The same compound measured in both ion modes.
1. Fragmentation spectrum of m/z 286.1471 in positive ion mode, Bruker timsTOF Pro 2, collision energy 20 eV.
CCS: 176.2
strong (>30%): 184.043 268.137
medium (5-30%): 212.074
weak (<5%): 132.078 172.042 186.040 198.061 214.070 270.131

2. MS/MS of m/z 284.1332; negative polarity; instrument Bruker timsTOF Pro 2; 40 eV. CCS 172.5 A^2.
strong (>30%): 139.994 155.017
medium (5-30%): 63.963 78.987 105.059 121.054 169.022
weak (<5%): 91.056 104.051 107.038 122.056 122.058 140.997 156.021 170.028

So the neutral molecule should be 285.1398 from 286.1471 as [M+H]+; 285.1405 from 284.1332 as [M-H]-.
Question: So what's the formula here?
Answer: C14H23NO3S
Question: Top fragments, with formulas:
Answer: from the [M+H]+ precursor, 268.137 C14H22NO2S+, 212.074 C10H14NO2S+, 184.043 C8H10NO2S+
Question: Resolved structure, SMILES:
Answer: CCC(C)C(C)(O)CNc1ccc(S(C)(=O)=O)cc1
